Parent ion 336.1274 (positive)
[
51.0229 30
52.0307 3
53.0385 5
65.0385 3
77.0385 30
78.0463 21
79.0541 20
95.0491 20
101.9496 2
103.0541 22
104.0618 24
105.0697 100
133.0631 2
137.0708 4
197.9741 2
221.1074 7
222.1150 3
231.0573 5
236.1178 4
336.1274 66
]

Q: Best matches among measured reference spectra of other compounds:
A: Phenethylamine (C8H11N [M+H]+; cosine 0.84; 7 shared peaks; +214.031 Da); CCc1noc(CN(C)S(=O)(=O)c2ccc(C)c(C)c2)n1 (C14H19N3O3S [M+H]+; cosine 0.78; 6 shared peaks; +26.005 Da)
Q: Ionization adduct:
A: [M+H]+
Q: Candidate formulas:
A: C12H24F3NO2S2 (+0.2 ppm), C14H22FNO5S (-0.4 ppm), C10H21N7O2S2 (+0.9 ppm), C18H17N5S (-1.0 ppm), C20H18ClN3 (+3.6 ppm); 27 CHNOPSFCl formulas within 5 ppm
Q: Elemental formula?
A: C18H17N5S
Q: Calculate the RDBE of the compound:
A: 13
Q: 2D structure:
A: Cc1ccccc1CNc1ccc(-c2nn3c(C)nnc3s2)cc1
Q: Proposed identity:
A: N-(2-methylbenzyl)-4-(3-methyl[1,2,4]triazolo[3,4-b][1,3,4]thiadiazol-6-yl)aniline
Q: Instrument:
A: Orbitrap ID-X, MSn scans merged into one pseudo-MS2
Q: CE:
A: stepped or merged NCE 20/40/45/60
